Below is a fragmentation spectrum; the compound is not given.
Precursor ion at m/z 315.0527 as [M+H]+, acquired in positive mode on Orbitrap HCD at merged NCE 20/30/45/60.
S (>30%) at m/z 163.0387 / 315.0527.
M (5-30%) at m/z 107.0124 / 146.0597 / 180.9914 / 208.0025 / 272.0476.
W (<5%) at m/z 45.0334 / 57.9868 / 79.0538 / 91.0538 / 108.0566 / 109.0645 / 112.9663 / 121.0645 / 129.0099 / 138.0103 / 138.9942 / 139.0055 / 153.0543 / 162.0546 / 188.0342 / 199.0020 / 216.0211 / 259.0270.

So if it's [M+H]+, the molecule itself is 315.0527 - 1.0073 = 314.0454 Da.
Accurate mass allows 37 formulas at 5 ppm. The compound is C16H11ClN2O3 (-1.3 ppm, 12 rings plus double bonds).
My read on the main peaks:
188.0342 C10H6NO3+, loss of C6H6ClN
121.0645 C8H9O+, loss of C8H3ClN2O2
107.0124 C6H3O2+, loss of C10H9ClN2O
91.0538 C7H7+, loss of C9H5ClN2O3
79.0538 C6H7+, loss of C10H5ClN2O3
Fragment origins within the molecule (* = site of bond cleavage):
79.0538 *c1cccc(*)c1
The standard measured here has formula C16H11ClN2O3 and structure Clc1cccc(-c2nnc(-c3ccc4c(c3)OCCO4)o2)c1.
